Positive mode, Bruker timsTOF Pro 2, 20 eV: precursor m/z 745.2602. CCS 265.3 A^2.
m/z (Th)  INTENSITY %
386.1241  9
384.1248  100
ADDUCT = [2M+Na]+
FORMULA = C19H23NO4S
FRAGMENTS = 384.1248 C19H23NNaO4S+
